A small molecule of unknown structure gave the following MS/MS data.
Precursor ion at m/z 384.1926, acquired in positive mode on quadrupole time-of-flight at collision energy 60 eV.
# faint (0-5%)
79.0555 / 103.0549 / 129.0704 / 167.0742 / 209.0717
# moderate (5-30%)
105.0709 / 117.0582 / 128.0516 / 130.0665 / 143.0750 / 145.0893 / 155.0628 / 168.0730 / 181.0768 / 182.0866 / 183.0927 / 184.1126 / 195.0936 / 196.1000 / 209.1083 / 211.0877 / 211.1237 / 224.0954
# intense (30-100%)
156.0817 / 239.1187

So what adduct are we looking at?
[M+H]+
Predicted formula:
C21H25N3O4
Resolved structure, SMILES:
CCc1ccc(-n2nc(C(=O)N3CC(C)OC(C(=O)O)C3)c3c2CCC3)cc1
